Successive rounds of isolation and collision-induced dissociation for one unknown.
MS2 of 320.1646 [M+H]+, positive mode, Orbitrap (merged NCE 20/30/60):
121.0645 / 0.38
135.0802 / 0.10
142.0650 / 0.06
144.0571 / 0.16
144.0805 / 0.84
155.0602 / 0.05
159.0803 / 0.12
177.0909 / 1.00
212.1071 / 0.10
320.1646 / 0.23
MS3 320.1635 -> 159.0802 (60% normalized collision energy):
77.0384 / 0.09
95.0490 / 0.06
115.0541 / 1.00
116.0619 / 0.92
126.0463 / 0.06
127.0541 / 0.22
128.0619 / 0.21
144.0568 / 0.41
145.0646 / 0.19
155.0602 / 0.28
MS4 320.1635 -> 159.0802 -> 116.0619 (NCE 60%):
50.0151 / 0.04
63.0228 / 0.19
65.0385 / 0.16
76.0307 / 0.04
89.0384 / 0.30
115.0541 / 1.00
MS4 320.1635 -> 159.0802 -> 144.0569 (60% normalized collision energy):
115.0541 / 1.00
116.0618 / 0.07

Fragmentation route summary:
C21H22NO2+ -(C10H11NO)-> C11H11O+ -(C2H3O)-> C9H8+
C21H22NO2+ -(C10H11NO)-> C11H11O+ -(CH3)-> C10H8O+
- Top-ranked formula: C21H21NO2
- Write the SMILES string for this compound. COc1ccc(CCCC(=O)Nc2ccc3ccccc3c2)cc1
